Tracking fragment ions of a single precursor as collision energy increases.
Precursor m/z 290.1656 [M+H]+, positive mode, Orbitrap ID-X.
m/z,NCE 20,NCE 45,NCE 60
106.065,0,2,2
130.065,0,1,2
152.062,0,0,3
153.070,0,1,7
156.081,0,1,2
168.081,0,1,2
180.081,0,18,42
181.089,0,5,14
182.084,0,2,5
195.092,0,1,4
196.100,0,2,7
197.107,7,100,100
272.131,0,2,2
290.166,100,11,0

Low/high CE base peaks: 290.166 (C19H20N3+) / 197.107 (C13H13N2+).
Chemical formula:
C19H19N3
Class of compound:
Benzenoids / Triphenyl compounds
What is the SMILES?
Nc1ccc(C(c2ccc(N)cc2)c2ccc(N)cc2)cc1
